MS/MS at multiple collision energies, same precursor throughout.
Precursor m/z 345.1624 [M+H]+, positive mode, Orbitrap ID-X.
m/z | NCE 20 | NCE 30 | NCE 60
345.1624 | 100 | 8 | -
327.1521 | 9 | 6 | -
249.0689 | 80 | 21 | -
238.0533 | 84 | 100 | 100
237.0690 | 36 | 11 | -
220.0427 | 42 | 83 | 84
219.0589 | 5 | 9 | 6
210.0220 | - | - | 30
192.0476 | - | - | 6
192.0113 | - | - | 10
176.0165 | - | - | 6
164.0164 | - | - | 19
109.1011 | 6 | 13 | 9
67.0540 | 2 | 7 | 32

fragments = 249.0689 C12H13N2O2S+, 237.0690 C11H13N2O2S+, 220.0427 C11H10NO2S+, 164.0164 C8H6NOS+, 109.1011 C8H13+, 67.0540 C5H7+
formula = C19H24N2O2S
name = N-[2-(CYCLOHEX-1-EN-1-YL)ETHYL]-5-ETHYL-2-METHYL-4-OXO-4H,5H-THIENO[3,2-C]PYRIDINE-3-CARBOXAMIDE
smiles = CCn1ccc2sc(C)c(C(=O)NCCC3=CCCCC3)c2c1=O
